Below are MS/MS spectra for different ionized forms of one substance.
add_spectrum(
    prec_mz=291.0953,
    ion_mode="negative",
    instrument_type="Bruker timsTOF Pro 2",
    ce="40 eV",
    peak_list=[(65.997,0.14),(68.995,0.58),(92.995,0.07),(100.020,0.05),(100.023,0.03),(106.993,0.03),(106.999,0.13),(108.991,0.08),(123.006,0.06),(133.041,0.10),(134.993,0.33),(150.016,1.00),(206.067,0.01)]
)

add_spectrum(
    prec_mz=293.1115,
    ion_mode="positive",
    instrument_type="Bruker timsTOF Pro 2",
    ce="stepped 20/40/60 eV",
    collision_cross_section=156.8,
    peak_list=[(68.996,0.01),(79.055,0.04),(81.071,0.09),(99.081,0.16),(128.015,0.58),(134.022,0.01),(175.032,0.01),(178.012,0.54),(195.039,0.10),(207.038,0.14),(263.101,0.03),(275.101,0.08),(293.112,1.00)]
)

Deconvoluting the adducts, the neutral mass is 292.1026 from 291.0953 as [M-H]-; 292.1042 from 293.1115 as [M+H]+.
1. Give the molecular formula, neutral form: C12H15F3N2O3
2. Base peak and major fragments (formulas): from the [M-H]- precursor, 134.993 C4F3NO-, 106.999 C3F3N-, 68.995 CF3-
3. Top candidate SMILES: n1oc(C(F)(F)F)c(C(=O)NCC2(C)CCOC2)c1C
